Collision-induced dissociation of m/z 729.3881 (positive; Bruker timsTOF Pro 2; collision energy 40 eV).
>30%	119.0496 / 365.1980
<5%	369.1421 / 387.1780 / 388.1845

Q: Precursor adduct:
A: [2M+H]+
Q: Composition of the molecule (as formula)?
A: C21H24N4O2
Q: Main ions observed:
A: 365.1980 C21H25N4O2+; 119.0496 C8H7O+
Q: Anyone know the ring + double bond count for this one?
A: 12
Q: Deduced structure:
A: Cc1ccc(C(=O)N2CCC(NC(=O)c3cnc(C4CC4)nc3)CC2)cc1
Q: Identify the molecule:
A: 2-cyclopropyl-N-[1-(4-methylbenzoyl)piperidin-4-yl]pyrimidine-5-carboxamide
